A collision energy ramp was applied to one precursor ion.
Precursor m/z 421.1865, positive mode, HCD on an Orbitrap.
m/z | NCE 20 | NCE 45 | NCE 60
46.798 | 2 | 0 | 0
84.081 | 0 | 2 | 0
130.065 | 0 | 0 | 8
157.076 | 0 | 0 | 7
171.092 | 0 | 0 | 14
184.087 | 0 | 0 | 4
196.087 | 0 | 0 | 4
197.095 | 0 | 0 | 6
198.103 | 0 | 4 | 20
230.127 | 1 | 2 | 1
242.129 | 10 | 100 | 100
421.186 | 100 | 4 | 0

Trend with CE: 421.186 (C23H25N4O4+) dominant early, 242.129 (C14H16N3O+) dominant late.
Note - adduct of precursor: [M+H]+. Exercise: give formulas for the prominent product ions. 242.129 C14H16N3O+, 198.103 C12H12N3+. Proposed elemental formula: C23H24N4O4. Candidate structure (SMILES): c1c(NC(=O)Cn2cc(-c3ccccc3)c(N3CCOCC3)n2)ccc2c1OCCO2.
